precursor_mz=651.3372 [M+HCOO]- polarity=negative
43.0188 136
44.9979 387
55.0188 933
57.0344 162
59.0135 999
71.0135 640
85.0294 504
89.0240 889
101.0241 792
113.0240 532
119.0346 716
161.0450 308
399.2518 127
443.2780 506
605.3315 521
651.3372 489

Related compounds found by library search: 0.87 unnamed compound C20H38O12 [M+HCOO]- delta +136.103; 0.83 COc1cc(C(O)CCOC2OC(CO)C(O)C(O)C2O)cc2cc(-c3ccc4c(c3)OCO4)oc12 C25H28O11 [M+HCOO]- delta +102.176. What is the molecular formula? C33H50O10. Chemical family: Steroids and steroid derivatives / Steroidal glycosides. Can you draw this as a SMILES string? C1(C)=C(CCC(=C)COC2OC(CO)C(O)C(O)C2O)OC2CC3C4CC=C5CC(O)CC(O)C5(C)C4C(O)CC3(C)C12. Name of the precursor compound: (1beta,3beta,9xi,11alpha,14xi)-1,3,11-Trihydroxyfurosta-5,20(22),25-trien-27-yl beta-D-glucopyranoside. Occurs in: Helleborus orientalis. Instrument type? Orbitrap ID-X, MSn scans merged into one pseudo-MS2. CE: merged NCE 20/30/40/60.
